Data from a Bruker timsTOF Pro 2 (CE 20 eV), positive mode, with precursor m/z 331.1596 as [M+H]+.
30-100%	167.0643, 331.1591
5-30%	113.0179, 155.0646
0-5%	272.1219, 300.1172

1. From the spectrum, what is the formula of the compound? C17H22N4OS
2. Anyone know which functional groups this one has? amide; aniline nitrogen; benzene ring; piperidine; thiazole
3. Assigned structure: CNC(=O)Cc1ccc(NC2CCN(c3nccs3)CC2)cc1
